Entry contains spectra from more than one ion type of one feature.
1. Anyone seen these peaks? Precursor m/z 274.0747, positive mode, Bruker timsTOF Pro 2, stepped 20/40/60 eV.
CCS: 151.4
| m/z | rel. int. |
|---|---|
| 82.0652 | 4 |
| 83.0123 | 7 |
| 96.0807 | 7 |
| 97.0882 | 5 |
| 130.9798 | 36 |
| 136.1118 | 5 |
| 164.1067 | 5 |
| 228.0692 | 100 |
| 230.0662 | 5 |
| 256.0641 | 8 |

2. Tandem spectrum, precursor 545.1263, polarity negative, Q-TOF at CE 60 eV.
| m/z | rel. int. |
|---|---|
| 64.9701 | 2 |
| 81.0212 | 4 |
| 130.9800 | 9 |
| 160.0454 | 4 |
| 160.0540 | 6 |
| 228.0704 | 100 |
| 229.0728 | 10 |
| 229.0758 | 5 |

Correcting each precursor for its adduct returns 273.0674 from 274.0747 as [M+H]+, 273.0668 from 545.1263 as [2M-H]-.
1. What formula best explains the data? C11H15NO5S
2. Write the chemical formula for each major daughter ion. from the [2M-H]- precursor, 228.0704 C10H14NO3S-; 160.0454 C6H10NO2S-; 130.9800 C4H3O3S-
3. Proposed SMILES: CC1CC(C(=O)O)CN(S(=O)(=O)c2ccoc2)C1
